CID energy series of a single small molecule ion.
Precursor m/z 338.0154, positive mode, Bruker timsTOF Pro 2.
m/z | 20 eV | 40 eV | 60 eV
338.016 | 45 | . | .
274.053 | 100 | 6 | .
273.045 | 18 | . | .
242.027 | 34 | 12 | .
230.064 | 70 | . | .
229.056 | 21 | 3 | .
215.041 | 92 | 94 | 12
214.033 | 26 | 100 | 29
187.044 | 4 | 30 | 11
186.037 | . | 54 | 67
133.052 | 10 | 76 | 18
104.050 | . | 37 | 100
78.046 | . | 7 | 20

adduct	[M+H-H2O]+
formula	C14H13NO6S2
name	2-[5-(methoxycarbonyl)thiophene-3-sulfonamido]-5-methylbenzoic acid
smiles	COC(=O)c1cc(S(=O)(=O)Nc2ccc(C)cc2C(=O)O)cs1
